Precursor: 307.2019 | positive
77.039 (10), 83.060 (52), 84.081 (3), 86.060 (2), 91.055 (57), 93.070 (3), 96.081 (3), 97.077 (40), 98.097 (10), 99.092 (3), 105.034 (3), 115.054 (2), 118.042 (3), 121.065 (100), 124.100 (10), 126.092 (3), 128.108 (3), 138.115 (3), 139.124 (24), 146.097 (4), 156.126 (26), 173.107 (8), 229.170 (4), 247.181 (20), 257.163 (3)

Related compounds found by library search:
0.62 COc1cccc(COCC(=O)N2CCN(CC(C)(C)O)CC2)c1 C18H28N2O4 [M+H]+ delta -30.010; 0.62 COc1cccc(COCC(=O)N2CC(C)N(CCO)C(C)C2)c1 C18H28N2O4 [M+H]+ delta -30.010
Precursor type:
[M+H]+
What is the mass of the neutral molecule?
306.1943
Formula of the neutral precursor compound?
C17H26N2O3
Write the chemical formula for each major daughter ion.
247.181 C15H23N2O+, 156.126 C8H16N2O+, 139.124 C8H15N2+, 121.065 C8H9O+, 97.077 C5H9N2+, 91.055 C7H7+, 83.060 C4H7N2+, 77.039 C6H5+
Diagnostic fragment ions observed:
91.055 = benzyl/tropylium; 77.039 = phenyl
What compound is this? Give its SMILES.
COC(C(=O)N1CCN(CC(C)(C)O)CC1)c1ccccc1
Instrument:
Bruker timsTOF Pro 2
Collision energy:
40 eV
Collision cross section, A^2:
173.8
